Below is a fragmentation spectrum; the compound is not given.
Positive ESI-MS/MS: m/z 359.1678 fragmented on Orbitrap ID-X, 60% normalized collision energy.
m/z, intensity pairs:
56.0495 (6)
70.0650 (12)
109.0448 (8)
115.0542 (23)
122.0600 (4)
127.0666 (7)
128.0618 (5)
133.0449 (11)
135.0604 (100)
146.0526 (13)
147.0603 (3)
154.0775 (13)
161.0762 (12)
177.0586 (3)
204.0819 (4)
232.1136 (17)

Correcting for [M+H]+, the parent compound comes out at 359.1678 - 1.0073 = 358.1605 Da.
5 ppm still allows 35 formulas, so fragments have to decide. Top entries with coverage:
C19H20F2N4O 0.0 ppm, 100%
C21H24ClFN2 -1.9 ppm, 100%
C16H21F3N4O2 -3.2 ppm, 100%
C22H19FN4 +3.2 ppm, 88%
C17H25F2N2O2P -4.6 ppm, 100%
Explained-intensity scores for C19H20F2N4O and C21H24ClFN2 are indistinguishable; the molecular formula is C19H20F2N4O (0.0 ppm, RDBE 11).
Formulas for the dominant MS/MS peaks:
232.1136 C14H15FNO+, loss of C5H6FN3
154.0775 C7H9FN3+, loss of C12H12FNO
135.0604 C9H8F+, loss of C10H13FN4O
133.0449 C9H6F+, loss of C10H15FN4O
115.0542 C9H7+, loss of C10H14F2N4O
109.0448 C7H6F+, loss of C12H15FN4O; fluorobenzyl
70.0650 C4H8N+, loss of C15H13F2N3O
Portions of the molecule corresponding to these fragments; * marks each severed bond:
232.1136 *CCN(CC*)C(=O)C1(c2ccc(F)cc2)CC1
135.0604 *C1(c2ccc(F)cc2)CC1
133.0449 *C1(c2ccc(F)cc2)CC1
115.0542 *c1ccc(C2(*)CC2)cc1
The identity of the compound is Cc1ncnc(N2CCN(C(=O)C3(c4ccc(F)cc4)CC3)CC2)c1F, formula C19H20F2N4O.
